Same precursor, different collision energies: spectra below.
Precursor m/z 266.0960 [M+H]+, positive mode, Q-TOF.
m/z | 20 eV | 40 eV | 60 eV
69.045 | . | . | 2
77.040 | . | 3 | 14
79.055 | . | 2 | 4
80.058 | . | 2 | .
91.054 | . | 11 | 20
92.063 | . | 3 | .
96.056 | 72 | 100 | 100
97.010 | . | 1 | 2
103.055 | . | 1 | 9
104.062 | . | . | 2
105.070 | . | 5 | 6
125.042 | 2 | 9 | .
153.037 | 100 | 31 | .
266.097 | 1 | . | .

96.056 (C4H6N3+) becomes the base peak at high energy, while 153.037 (C8H9OS+) holds that role at low energy.
fragments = 153.037 C8H9OS+; 96.056 C4H6N3+; 91.054 C7H7+; 77.040 C6H5+
formula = C12H15N3O2S
smiles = Cc1ccc(S(=O)(=O)Cc2cnn(C)n2)cc1C
